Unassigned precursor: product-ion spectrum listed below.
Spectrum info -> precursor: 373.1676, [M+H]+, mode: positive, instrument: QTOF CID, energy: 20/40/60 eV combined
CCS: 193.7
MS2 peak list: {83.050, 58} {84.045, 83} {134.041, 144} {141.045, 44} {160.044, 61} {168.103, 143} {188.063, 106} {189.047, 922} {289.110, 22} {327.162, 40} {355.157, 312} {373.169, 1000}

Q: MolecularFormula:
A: C19H21FN4O3
Q: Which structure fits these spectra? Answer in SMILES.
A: O=C(NC1CCN(C2CCOCC2)C1=O)c1ccn(-c2ccccc2F)n1
